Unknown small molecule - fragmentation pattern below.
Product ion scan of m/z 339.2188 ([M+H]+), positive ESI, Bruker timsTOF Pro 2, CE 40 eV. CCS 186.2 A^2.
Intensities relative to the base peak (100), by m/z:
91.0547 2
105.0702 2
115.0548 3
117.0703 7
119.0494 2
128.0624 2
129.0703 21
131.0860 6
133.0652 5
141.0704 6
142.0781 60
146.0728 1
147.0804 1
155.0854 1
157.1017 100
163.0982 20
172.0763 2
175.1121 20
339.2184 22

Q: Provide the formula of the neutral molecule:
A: C20H26N4O
Q: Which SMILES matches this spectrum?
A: CCC(C)(C)c1ccccc1C(=O)N1CCn2c(nnc2C2CC2)C1
